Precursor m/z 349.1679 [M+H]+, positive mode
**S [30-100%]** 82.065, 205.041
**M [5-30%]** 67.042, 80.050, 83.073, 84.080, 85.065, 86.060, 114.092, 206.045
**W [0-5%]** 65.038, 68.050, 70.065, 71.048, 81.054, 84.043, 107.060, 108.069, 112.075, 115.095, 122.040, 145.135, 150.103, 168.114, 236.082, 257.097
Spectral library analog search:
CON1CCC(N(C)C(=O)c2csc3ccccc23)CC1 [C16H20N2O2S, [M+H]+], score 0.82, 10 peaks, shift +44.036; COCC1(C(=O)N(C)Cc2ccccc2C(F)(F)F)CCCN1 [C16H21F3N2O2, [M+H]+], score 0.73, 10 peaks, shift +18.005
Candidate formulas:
C17H21FN4O3 (+2.5 ppm), C17H30ClO3P (-4.3 ppm), C16H25FO7 (+6.3 ppm), C20H28OS2 (+7.1 ppm), C12H24N6O4S (+7.6 ppm); 58 CHNOPSFCl formulas within 10 ppm
Formula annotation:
C17H21FN4O3
Fragmentation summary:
205.041 C10H6FN2O2+, 114.092 C6H12NO+, 86.060 C4H8NO+, 84.080 C5H10N+, 83.073 C5H9N+, 82.065 C5H8N+, 80.050 C5H6N+, 67.042 C4H5N+
Which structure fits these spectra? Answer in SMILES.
CON1CCC(N(C)C(=O)c2nn(-c3ccc(F)cc3)cc2O)CC1
Instrument:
Bruker timsTOF Pro 2
Collision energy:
40 eV
Collision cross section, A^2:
184.1
